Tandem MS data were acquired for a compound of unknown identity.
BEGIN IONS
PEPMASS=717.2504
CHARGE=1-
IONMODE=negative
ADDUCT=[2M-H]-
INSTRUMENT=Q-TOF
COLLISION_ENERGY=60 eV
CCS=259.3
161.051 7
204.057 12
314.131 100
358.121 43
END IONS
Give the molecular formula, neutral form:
C18H18FN3O4
Output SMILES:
OC(=O)C12CCOCC1CN(C(=O)c1cc(-c3ccc(F)cc3)[nH]n1)C2
